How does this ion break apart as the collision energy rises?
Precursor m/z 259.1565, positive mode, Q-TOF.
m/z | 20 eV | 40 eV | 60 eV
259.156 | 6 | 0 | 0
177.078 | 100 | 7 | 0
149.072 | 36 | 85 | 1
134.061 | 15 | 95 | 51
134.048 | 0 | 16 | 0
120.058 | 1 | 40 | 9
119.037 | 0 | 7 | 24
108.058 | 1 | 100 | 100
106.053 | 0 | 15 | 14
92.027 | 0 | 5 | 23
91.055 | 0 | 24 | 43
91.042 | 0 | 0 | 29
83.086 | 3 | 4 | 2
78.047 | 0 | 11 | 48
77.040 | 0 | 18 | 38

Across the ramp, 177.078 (C8H9N4O+) is the base peak at the low end and 108.058 (C5H6N3+) at the high end.
- Selected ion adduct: [M+H]+
- Which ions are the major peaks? 177.078 C8H9N4O+; 120.058 C6H6N3+; 108.058 C5H6N3+; 92.027 C4H2N3+; 91.055 C7H7+; 78.047 C6H6+; 77.040 C6H5+
- Give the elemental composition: C14H18N4O
- In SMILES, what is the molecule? COc1cccc(-c2nnn(CC3CCCC3)n2)c1
- Name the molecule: 2-(cyclopentylmethyl)-5-(3-methoxyphenyl)-2H-1,2,3,4-tetrazole
